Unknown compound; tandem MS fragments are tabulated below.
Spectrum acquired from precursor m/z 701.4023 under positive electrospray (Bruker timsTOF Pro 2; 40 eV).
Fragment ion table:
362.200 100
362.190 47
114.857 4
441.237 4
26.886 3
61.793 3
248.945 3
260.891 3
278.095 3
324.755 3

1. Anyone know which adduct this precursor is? [2M+Na]+
2. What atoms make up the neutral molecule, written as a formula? C19H25N5O
3. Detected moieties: amide, tertiary amine, aniline nitrogen, benzene ring, piperazine, imidazole
4. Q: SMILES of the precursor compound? Cn1cnc2c1CCN(CC(=O)N1CCN(c3ccccc3)CC1)C2
